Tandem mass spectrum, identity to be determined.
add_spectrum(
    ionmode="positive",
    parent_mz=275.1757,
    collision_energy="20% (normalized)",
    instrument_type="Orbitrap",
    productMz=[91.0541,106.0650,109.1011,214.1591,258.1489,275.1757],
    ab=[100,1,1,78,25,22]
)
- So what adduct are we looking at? [M+H]+
- Molecular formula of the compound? C16H22N2O2
- Structural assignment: NC12CCCC(NC(=O)OCc3ccccc3)(CC1)C2
